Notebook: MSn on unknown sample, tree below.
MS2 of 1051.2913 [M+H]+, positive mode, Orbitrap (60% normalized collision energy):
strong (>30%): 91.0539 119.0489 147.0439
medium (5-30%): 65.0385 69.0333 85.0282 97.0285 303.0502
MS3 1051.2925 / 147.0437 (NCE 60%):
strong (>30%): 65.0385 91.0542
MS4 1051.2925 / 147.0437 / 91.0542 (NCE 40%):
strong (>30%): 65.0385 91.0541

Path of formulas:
C47H55O27+, minus C38H48O25 gives C9H7O2+, minus C2O2 gives C7H7+
Formula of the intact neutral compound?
C47H54O27
Biosynthetic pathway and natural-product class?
Shikimates and Phenylpropanoids / Flavonoids
Q: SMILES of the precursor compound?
CC1OC(OCC2OC(Oc3c(-c4ccc(O)c(O)c4)oc4cc(O)cc(O)c4c3=O)C(OC(=O)C=Cc3ccc(O)cc3)C(OC3OCC(O)C(O)C3O)C2O)C(O)C(OC2OC(CO)C(O)C(O)C2O)C1O
Which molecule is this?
Camelliquercetiside A
